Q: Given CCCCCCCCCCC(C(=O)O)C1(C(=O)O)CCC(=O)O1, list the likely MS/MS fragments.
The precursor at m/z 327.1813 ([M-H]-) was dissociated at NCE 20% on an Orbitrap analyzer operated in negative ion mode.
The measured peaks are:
**strong, over 30%** 239.2012	265.1801	283.1907	327.1801
**medium, 5 to 30%** 145.0142	255.1960
